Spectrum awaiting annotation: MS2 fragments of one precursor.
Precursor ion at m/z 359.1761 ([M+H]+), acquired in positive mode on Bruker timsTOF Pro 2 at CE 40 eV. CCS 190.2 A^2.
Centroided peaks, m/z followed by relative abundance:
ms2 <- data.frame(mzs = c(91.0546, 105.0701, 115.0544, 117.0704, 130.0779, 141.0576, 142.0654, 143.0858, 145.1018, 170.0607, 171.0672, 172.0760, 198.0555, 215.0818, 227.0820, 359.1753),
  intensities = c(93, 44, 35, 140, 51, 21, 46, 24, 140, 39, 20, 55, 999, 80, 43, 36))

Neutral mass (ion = [M+H]+): 359.1761 - 1.0073 = 358.1688 Da.
A 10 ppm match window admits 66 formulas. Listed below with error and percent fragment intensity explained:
C15H24ClFN6O +1.1 ppm, 93%
C20H23FN2O3 -1.2 ppm, 99%
C14H24FN6O2P +1.6 ppm, 92%
C23H22N2O2 +1.9 ppm, 99%
Candidate C23H22N2O2 preferred (+1.9 ppm, RDBE 14); candidates such as C20H23FN2O3 achieve the same coverage only with more heteroatom kinds.
Going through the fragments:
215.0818 C12H11N2O2+, loss of C11H12
198.0555 C12H8NO2+, loss of C11H15N
172.0760 C11H10NO+, loss of C12H13NO
145.1018 C11H13+, loss of C12H10N2O2
142.0654 C10H8N+, loss of C13H15NO2
130.0779 C10H10+, loss of C13H13N2O2
117.0704 C9H9+, loss of C14H14N2O2
105.0701 C8H9+, loss of C15H14N2O2
91.0546 C7H7+, loss of C16H16N2O2; benzyl/tropylium
Product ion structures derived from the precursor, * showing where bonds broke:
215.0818 *N(*)C(=O)c1ccc(Oc2cccnc2)cc1
198.0555 *C(=O)c1ccc(Oc2cccnc2)cc1
172.0760 *c1ccc(Oc2cccnc2)cc1
145.1018 *CC(C)(C*)Cc1ccccc1
This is 3-[4-(3-benzyl-3-methylazetidine-1-carbonyl)phenoxy]pyridine (C23H22N2O2): CC1(Cc2ccccc2)CN(C(=O)c2ccc(Oc3cccnc3)cc2)C1
